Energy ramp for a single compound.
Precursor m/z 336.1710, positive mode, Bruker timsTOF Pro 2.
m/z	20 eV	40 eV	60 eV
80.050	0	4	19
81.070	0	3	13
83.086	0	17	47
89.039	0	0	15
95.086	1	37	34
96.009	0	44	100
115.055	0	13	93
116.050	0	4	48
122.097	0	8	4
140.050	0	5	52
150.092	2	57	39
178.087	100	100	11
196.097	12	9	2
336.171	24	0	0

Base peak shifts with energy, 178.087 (C10H12NO2+) first, then 96.009 (C4H2NO2+) at the top of the ramp.
Give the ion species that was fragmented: [M+H]+. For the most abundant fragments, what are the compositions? 178.087 C10H12NO2+, 150.092 C9H12NO+, 140.050 C10H6N+, 116.050 C8H6N+, 115.055 C9H7+, 96.009 C4H2NO2+, 83.086 C6H11+, 81.070 C6H9+. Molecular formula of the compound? C20H21N3O2. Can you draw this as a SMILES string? c1(C(=O)NC2(c3cccc(C#N)c3)CC2)coc(C2CCCCC2)n1. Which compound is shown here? N-[1-(3-cyanophenyl)cyclopropyl]-2-cyclohexyl-1,3-oxazole-4-carboxamide.
